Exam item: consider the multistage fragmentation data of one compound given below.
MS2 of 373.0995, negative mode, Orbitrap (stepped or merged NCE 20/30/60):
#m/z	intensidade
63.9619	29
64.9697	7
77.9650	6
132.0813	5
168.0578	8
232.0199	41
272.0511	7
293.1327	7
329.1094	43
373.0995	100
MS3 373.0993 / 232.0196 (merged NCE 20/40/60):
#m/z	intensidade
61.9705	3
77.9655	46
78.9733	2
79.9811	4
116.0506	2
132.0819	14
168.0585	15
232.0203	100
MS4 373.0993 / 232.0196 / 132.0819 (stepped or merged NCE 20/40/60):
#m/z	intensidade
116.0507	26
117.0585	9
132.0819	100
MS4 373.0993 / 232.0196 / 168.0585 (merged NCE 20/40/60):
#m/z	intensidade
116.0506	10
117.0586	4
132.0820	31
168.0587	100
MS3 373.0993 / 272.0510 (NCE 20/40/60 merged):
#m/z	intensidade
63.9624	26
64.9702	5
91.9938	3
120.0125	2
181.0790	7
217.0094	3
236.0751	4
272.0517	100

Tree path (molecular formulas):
C16H22ClN2O4S-, minus C7H11NO2 gives C9H11ClNO2S-
C16H22ClN2O4S-, minus C4H7NO2 gives C12H15ClNO2S-
Q: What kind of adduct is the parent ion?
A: [M-H]-
Q: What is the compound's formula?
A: C16H23ClN2O4S
Q: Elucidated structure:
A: CC(C)c1ccc(Cl)c(S(=O)(=O)NC2CCN(CC(=O)O)CC2)c1
